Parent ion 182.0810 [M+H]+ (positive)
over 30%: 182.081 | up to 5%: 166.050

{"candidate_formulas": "C7H13F2NS (+0.3 ppm), C9H11NO3 (-0.9 ppm), C4H12ClN5O (+3.8 ppm)", "formula": "C9H11NO3", "smiles": "CCc1cc(C(=O)O)cn(C)c1=O", "name": "5-ethyl-1-methyl-6-oxo-1,6-dihydropyridine-3-carboxylic acid", "instrument": "Orbitrap ID-X", "collision_energy": "NCE 20"}
